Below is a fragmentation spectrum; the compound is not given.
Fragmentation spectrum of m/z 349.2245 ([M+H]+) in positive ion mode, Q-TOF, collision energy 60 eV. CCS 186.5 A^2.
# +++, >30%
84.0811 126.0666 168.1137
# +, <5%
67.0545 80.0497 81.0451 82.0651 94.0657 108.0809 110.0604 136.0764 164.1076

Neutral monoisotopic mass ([M+H]+): 349.2245 - 1.0073 = 348.2172 Da
20 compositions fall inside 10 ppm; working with C18H28N4O3 (+3.1 ppm; RDBE 7).
Working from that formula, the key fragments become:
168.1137 C8H14N3O+, loss of C10H15NO2
164.1076 C10H14NO+, loss of C8H15N3O2
126.0666 C5H8N3O+, loss of C13H21NO2
94.0657 C6H8N+, loss of C12H21N3O3
84.0811 C5H10N+, loss of C13H19N3O3; tetrahydropyridinium (piperidine type)
Proposed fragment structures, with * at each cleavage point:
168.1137 *n1ncc(N(C)C(C)C)cc1=O
164.1076 *C1CCCN(C(=O)C2(*)CCC2)C1
126.0666 *N(C)c1cnn(*)c(=O)c1
84.0811 *C1CCCN(*)C1
Note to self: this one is CC(C)N(C)c1cnn(C2CCCN(C(=O)C3(O)CCC3)C2)c(=O)c1, C18H28N4O3.
